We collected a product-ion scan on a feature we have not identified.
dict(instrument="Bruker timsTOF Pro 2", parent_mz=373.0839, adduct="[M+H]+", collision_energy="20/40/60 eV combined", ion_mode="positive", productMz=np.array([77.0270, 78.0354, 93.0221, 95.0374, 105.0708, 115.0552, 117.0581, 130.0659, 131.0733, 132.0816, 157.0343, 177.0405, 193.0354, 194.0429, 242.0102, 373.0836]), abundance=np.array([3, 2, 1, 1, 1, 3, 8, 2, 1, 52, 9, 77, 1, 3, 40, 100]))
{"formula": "C16H15F3N2O3S", "smiles": "O=S(=O)(c1ccc(OCC(F)(F)F)nc1)N1CCCc2ccccc21"}
